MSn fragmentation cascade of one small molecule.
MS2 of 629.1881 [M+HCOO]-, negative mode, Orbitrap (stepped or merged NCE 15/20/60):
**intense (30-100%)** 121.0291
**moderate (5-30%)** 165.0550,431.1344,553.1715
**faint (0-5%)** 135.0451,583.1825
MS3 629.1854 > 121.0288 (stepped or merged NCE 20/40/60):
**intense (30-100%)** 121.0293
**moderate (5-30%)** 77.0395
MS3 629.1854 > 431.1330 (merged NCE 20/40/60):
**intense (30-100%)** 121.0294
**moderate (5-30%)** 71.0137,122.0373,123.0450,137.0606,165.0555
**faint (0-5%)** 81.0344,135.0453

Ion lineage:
C31H33O14- -(C24H28O12)-> C7H5O2-
C31H33O14- -(C9H10O5)-> C22H23O9-
Deduce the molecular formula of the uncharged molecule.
C30H32O12
Biosynthetic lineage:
Terpenoids > Monoterpenoids
Give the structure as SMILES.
CC12CC3(O)OC(O1)C1(COC(=O)c4ccccc4)C3CC21OC1OC(COC(=O)c2ccccc2)C(O)C(O)C1O
So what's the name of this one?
Benzoylpaeoniflorin
